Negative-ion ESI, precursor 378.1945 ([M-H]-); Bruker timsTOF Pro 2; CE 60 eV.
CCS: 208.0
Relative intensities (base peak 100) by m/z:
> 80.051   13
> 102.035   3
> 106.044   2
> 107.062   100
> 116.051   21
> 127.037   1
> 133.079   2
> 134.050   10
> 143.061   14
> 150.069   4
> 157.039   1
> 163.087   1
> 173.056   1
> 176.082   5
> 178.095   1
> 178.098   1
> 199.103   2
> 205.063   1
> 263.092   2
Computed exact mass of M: 379.2008
Formulas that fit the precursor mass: C10H28ClF2N9O2 (-1.3 ppm), C21H25N5O2 (+2.5 ppm), C17H31ClFN3O3 (-5.3 ppm); 42 CHNOPSFCl formulas within 10 ppm
Deduce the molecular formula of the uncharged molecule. C21H25N5O2
Proposed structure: CC1Cc2c(C(=O)N3CCN(Cc4ccc(C#N)cc4)CC3)n[nH]c2C(C)O1
